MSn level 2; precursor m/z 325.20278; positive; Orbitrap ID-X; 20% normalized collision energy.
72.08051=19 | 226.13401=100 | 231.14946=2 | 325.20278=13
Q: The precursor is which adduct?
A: [M+H]+
Q: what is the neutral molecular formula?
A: C19H24N4O
Q: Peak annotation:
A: 226.13401 C14H16N3+, 72.08051 C4H10N+
Q: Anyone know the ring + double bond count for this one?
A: 10
Q: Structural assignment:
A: [nH]1nc(CN2Cc3ccccc3CC2C(=O)N2CCCC2)cc1C
